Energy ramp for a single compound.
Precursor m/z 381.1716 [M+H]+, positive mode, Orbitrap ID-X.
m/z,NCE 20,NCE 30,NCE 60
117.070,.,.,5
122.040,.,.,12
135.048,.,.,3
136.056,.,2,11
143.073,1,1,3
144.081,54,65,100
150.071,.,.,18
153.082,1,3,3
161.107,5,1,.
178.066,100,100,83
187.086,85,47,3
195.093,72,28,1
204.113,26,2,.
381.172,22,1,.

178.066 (C10H9FNO+) rules the low-energy spectrum, and 144.081 (C10H10N+) rules the high-energy one.
Assign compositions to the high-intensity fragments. 204.113 C11H14N3O+, 195.093 C10H12FN2O+, 187.086 C11H11N2O+, 178.066 C10H9FNO+, 150.071 C9H9FN+, 144.081 C10H10N+, 136.056 C8H7FN+, 122.040 C7H5FN+. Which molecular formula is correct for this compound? C21H21FN4O2. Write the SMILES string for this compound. O=C(NCCc1c[nH]c2ccccc12)NC1CC(=O)N(c2ccc(F)cc2)C1.
